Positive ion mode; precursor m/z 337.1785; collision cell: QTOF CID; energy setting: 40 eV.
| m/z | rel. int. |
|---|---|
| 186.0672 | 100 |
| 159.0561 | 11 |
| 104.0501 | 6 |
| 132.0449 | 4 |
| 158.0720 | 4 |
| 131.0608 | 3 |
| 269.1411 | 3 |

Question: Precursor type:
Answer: [M+H]+
Question: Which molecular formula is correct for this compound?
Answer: C18H20N6O
Question: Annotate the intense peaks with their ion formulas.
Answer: 186.0672 C10H8N3O+, 159.0561 C9H7N2O+, 158.0720 C9H8N3+, 132.0449 C8H6NO+, 104.0501 C7H6N+
Question: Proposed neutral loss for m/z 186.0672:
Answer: C8H13N3
Question: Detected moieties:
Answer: amide; benzene ring; piperidine; pyrazole
Question: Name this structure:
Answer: 1-[3-methyl-4-(1H-1,2,4-triazol-1-yl)benzoyl]-3-(1H-pyrazol-1-yl)piperidine
Question: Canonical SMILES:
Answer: Cc1cc(C(=O)N2CCCC(n3cccn3)C2)ccc1-n1cncn1
